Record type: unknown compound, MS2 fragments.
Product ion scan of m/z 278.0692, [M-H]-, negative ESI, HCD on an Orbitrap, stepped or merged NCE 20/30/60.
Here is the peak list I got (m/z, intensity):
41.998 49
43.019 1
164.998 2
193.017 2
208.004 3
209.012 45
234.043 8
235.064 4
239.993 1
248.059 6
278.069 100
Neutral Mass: 279.0775
Precursor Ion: C13H13ClN3O2-
Fragments: 248.059 C12H11ClN3O-; 234.043 C11H9ClN3O-; 41.998 CNO-
Formula: C13H14ClN3O2
Class: Benzene and substituted derivatives / Halobenzenes
Groups: urea, benzene ring, morpholine, aryl chloride
Smiles: C1C(N2CCOCC2)=NC(=O)N1c1ccc(Cl)cc1
Name: Imepitoin
